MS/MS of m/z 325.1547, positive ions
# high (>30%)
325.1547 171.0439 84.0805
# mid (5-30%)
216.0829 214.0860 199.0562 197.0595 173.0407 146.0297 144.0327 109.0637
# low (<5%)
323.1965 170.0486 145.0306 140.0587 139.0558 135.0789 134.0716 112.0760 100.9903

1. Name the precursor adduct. [M+H]+
2. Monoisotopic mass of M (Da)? 324.1465
3. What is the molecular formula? C14H21ClN6O
4. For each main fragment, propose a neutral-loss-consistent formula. 214.0860 C8H13ClN5+; 197.0595 C8H10ClN4+; 171.0439 C6H8ClN4+; 170.0486 C7H9ClN3+; 84.0805 C5H10N+
5. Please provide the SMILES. Nc1ncnc(N2CCN(C3CCCCNC3=O)CC2)c1Cl
6. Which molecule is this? 3-[4-(6-amino-5-chloropyrimidin-4-yl)piperazin-1-yl]azepan-2-one
7. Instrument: Bruker timsTOF Pro 2
8. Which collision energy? stepped 20/40/60 eV
9. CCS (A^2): 174.4
